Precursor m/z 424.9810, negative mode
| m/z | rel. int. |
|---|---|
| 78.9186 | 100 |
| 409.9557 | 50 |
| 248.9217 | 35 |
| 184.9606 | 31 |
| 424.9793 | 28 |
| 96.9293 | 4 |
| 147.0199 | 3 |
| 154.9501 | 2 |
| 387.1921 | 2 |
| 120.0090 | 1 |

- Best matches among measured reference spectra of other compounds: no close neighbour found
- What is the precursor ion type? [M-H]-
- Suggest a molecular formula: C16H15BrN2O5S
- Precursor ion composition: C16H14BrN2O5S-
- Which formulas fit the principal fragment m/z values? 409.9557 C15H11BrN2O5S-; 248.9217 C7H6BrO3S-; 184.9606 C7H6BrO-; 78.9186 Br-
- Which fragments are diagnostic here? 78.9186 = bromide
- Predicted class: Sulfanilides
- Which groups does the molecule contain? methoxy, aniline nitrogen, sulfonamide, benzene ring, aryl bromide
- Which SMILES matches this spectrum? COc1cc2onc(C)c2cc1NS(=O)(=O)c1cc(Br)ccc1OC
- Which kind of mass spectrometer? Orbitrap ID-X, MSn scans merged into one pseudo-MS2
- CE: merged NCE 20/30/40/60
